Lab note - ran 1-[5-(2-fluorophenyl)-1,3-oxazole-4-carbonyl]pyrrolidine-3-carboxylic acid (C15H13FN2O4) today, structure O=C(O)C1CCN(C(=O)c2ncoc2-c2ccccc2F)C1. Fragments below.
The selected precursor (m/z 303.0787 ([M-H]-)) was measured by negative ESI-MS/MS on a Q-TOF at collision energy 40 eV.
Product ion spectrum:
strong [>30%] | 185.036
medium [5-30%] | 134.041 / 157.040 / 162.036
weak [<5%] | 65.998 / 156.033 / 170.025 / 184.028 / 197.035 / 198.043
Ion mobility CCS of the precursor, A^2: 177.1
